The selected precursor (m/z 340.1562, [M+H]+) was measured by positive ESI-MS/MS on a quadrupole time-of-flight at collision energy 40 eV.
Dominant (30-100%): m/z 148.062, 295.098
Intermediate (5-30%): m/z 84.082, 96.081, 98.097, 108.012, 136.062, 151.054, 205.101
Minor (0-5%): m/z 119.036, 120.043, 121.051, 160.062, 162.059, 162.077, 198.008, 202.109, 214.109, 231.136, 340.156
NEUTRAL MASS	339.1477
FORMULA	C13H21N7O2S
SMILES	CN(C)S(=O)(=O)N1CCCCC1CNc1ncnc2nc[nH]c12
